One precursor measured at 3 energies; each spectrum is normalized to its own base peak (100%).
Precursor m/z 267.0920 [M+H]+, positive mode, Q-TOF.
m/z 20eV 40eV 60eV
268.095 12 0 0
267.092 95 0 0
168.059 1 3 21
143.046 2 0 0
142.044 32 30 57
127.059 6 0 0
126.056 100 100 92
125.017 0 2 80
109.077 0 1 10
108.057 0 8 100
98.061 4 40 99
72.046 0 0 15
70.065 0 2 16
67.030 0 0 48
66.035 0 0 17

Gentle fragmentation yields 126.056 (C6H8NO2+) as the main ion, while stronger fragmentation makes 108.057 (C5H6N3+) the main ion.
1. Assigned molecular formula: C11H14N4O2S
2. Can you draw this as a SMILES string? Cc1cc(N)nc(SCCN2C(=O)CCC2=O)n1
